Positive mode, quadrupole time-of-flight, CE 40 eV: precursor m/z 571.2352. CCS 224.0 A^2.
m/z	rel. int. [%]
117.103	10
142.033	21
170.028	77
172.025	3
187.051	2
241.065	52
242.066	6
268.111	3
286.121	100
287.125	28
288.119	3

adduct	[2M+H]+
formula	C12H19N3O3S
fragments	286.121 C12H20N3O3S+; 268.111 C12H18N3O2S+; 170.028 C7H8NO2S+; 142.033 C6H8NOS+; 117.103 C5H13N2O+
smiles	Cc1sc(=O)n(CC(=O)NCCC(=O)N(C)C)c1C
